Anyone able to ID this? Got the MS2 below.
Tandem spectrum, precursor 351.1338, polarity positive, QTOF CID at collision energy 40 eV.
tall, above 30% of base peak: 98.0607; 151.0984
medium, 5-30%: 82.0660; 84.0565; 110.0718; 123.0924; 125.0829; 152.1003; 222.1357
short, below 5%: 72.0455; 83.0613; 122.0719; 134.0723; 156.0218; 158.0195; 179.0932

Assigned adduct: [M+H]+. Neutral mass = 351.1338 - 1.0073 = 350.1265 Da.
Neutral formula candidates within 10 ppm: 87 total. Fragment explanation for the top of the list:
C10H16F2N8O4 +0.8 ppm, 100%
C15H19ClN6O2 +2.1 ppm, 99%
C13H18N8O2S -2.3 ppm, 100%
C14H19N6O3P +2.6 ppm, 100%
Coverage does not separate C15H19ClN6O2 from C10H16F2N8O4; the formula is C15H19ClN6O2 (+2.1 ppm, RDBE 9).
Reading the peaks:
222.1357 C10H16N5O+, loss of C5H4ClNO
151.0984 C7H11N4+, loss of C8H9ClN2O2
110.0718 C5H8N3+, loss of C10H12ClN3O2
98.0607 C5H8NO+, loss of C10H12ClN5O
82.0660 C5H8N+, loss of C10H12ClN5O2
Which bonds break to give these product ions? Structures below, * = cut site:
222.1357 *CCNC(=O)C1Cn2c(C)nnc2CN1C
151.0984 *C1Cn2c(C)nnc2CN1C
110.0718 *Cc1nnc(C)n1C*
This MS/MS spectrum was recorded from Cc1nnc2n1CC(C(=O)NCCOc1ccc(Cl)cn1)N(C)C2, which has the formula C15H19ClN6O2.
This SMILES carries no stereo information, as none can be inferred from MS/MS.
